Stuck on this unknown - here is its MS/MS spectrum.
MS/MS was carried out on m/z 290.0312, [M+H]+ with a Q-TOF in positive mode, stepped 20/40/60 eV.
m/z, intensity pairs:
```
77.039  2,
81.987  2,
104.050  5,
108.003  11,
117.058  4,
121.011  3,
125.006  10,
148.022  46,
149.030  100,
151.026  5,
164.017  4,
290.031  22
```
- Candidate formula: C14H11NO2S2
- Connectivity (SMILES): O=S(=O)(Cc1nc2ccccc2s1)c1ccccc1
- Identify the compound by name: 2-[(benzenesulfonyl)methyl]-1,3-benzothiazole
